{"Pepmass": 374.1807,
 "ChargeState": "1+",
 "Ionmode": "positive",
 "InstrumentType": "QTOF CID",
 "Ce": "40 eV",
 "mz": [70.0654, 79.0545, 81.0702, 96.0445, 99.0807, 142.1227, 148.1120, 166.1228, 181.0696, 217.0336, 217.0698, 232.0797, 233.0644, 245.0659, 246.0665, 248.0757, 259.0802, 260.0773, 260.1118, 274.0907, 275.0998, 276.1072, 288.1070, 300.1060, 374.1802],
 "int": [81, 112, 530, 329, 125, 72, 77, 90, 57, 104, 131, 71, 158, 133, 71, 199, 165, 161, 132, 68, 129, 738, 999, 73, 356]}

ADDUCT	[M+H]+
PRECURSOR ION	C16H23F3N5O2+
FRAGMENTS	288.1070 C11H13F3N5O+; 276.1072 C10H13F3N5O+; 81.0702 C6H9+
FORMULA	C16H22F3N5O2
SMILES	CCOc1cc(CN(C)CC2CCCCO2)nc2nc(C(F)(F)F)nn12
